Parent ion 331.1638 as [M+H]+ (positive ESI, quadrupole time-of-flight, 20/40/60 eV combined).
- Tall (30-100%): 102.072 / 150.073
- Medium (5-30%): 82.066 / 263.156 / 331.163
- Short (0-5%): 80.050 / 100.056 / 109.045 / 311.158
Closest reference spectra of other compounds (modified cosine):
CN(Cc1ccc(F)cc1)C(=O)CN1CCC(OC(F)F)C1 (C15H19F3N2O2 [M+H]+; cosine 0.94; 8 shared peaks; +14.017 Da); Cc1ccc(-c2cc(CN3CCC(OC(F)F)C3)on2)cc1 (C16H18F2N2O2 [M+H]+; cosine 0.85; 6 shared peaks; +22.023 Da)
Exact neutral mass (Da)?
330.1555
Which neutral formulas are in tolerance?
C16H21F3N2O2 (+3.1 ppm), C21H24ClF (+4.4 ppm), C10H24ClFN6O3 (-5.2 ppm), C15H29ClF2OS (-9.2 ppm); 46 CHNOPSFCl formulas within 10 ppm
Molecular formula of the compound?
C16H21F3N2O2
Key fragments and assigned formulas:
263.156 C15H20FN2O+, 150.073 C6H10F2NO+, 102.072 C5H9FN+
Precursor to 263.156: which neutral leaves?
CH2F2O
Diagnostic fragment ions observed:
109.045 = fluorobenzyl
From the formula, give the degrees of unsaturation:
6
What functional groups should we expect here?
amide; tertiary amine; benzene ring; pyrrolidine; aryl fluoride
What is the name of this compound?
2-[(3S)-3-(difluoromethoxy)pyrrolidin-1-yl]-N-ethyl-N-[(3-fluorophenyl)methyl]acetamide
What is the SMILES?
CCN(Cc1cccc(F)c1)C(=O)CN1CCC(OC(F)F)C1
